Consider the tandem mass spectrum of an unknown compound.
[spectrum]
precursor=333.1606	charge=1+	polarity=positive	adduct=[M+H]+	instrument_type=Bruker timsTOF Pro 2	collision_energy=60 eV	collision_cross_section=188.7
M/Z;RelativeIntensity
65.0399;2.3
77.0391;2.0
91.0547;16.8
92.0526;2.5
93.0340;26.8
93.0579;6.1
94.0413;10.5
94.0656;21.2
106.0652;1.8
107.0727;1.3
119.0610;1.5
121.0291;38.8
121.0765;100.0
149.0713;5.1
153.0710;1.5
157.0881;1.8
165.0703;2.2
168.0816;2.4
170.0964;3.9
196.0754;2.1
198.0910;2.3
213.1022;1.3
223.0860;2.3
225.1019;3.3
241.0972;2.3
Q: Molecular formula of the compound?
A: C21H20N2O2
Q: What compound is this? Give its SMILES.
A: Cc1cncc(CNC(=O)c2cccc(OCc3ccccc3)c2)c1
